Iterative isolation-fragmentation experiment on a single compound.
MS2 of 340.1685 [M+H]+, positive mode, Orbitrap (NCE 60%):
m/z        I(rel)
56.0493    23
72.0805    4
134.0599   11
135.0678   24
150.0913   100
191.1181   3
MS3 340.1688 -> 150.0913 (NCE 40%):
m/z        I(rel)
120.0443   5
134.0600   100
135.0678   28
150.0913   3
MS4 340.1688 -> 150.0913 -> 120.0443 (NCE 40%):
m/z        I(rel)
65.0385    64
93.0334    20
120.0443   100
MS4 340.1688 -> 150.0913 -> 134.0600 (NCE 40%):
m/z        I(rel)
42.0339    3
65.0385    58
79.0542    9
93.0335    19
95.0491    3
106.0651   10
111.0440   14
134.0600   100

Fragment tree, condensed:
C16H26N3O3S+ -(C7H14N2O2S)-> C9H12NO+ -(C2H6)-> C7H6NO+
C16H26N3O3S+ -(C7H14N2O2S)-> C9H12NO+ -(CH4)-> C8H8NO+
formula: C16H25N3O3S
smiles: COc1ccccc1N1CCN(S(=O)(=O)N2CCC(C)C2)CC1
